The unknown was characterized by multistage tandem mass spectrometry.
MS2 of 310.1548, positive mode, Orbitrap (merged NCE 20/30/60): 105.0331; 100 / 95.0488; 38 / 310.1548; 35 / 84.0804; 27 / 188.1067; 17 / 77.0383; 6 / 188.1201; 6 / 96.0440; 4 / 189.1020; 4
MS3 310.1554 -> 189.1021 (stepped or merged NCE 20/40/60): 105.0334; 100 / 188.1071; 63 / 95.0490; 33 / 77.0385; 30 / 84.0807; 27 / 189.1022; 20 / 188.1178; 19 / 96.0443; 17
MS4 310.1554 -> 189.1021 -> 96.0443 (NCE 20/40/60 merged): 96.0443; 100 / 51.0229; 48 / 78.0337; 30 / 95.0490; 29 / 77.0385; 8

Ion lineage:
C18H20N3O2+ -(C7H7NO)-> C11H13N2O+ -(C6H7N)-> C5H6NO+
Question: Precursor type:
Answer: [M+H]+
Question: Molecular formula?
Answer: C18H19N3O2
Question: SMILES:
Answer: O=C(NC1CCCN(C(=O)c2ccccc2)C1)c1ccccn1
